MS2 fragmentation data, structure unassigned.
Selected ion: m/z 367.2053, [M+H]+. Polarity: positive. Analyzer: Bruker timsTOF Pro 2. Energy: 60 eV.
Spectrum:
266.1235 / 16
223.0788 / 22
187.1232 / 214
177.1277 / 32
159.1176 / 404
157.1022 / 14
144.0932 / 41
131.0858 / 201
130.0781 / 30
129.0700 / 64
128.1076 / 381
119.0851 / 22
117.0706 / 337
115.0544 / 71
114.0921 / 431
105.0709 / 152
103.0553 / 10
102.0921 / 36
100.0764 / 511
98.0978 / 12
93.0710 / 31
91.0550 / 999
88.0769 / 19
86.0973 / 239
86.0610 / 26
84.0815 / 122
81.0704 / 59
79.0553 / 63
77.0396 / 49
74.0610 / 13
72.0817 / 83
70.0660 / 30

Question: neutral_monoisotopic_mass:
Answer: 366.1977
Question: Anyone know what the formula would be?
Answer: C19H30N2O3S
Question: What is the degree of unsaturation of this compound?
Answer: 6
Question: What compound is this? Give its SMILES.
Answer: O=S(=O)(NCCN1CCCOCC1)c1ccc(C2CCCCC2)cc1
